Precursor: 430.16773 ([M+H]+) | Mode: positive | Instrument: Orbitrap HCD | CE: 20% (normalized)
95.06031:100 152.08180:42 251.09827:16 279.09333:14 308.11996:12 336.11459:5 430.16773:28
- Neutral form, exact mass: 429.1601
- Formula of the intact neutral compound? C24H20FN5O2
- Assign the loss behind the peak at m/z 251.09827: C8H9N3O2
- Inferred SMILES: C(=O)(Cc1cn(-c2ccccc2)nc1-c1ccc(F)cc1)NCC(=O)Nc1cccnc1
- Name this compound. 2-[3-(4-fluorophenyl)-1-phenyl-1H-pyrazol-4-yl]-N-{[(pyridin-3-yl)carbamoyl]methyl}acetamide
